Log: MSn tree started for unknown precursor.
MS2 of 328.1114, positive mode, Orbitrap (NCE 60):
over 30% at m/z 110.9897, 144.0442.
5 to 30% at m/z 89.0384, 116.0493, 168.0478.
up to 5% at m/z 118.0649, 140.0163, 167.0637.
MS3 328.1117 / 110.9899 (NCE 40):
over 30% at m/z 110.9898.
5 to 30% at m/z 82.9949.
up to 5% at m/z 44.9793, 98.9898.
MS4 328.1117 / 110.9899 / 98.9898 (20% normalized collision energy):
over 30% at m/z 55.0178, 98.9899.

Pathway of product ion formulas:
C17H18N3O2S+, minus C12H15N3O gives C5H3OS+, minus C gives C4H3OS+
Q: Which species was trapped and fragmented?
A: [M+H]+
Q: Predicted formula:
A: C17H17N3O2S
Q: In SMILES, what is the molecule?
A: O=C(NCCCNC(=O)c1cccs1)c1cc2ccccc2[nH]1
